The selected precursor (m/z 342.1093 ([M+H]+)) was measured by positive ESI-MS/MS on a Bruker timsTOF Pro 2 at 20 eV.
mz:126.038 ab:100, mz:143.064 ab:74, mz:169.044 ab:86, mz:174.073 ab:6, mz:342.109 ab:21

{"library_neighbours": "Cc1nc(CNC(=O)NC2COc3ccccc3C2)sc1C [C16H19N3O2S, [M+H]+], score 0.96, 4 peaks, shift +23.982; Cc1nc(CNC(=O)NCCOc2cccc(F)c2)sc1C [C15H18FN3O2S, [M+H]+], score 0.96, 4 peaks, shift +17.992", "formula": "C15H17F2N3O2S", "fragments": "174.073 C8H10F2NO+, 169.044 C7H9N2OS+, 143.064 C6H11N2S+, 126.038 C6H8NS+", "groups": "urea; benzene ring; thiazole; aryl fluoride", "smiles": "Cc1nc(CNC(=O)NCCOc2ccc(F)cc2F)sc1C"}
